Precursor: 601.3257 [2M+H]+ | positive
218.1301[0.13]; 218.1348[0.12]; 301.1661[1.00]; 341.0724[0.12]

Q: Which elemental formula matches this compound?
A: C16H20N4O2
Q: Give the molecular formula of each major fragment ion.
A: 301.1661 C16H21N4O2+, 218.1301 C12H16N3O+
Q: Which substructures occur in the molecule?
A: urea, benzene ring
Q: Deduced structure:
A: CCCc1nc(C(NC(=O)NC2CC2)c2ccccc2)no1
Q: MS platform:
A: Bruker timsTOF Pro 2
Q: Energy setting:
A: 20 eV
Q: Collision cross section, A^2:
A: 246.9
